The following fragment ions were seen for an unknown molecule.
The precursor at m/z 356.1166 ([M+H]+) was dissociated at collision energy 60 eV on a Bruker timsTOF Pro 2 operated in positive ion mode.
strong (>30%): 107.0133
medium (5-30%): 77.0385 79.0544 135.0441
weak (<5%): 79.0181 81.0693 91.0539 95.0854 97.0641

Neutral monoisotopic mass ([M+H]+): 356.1166 - 1.0073 = 355.1093 Da
Formula: C16H21NO6S, +1.0 ppm, RDBE 7 (one of 85 candidates at 10 ppm).
Product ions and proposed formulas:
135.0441 C8H7O2+, loss of C8H15NO4S
107.0133 C6H3O2+, loss of C10H19NO4S
79.0544 C6H7+, loss of C10H15NO6S
79.0181 C5H3O+, loss of C11H19NO5S
77.0385 C6H5+, loss of C10H17NO6S; phenyl
Fragment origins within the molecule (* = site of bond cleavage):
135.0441 *c1cccc2c1OCCO2
The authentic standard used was N-[(1R,3R)-3-hydroxy-7-oxaspiro[3.5]nonan-1-yl]-2,3-dihydro-1,4-benzodioxine-5-sulfonamide, C16H21NO6S, SMILES O=S(=O)(NC1CC(O)C12CCOCC2)c1cccc2c1OCCO2.
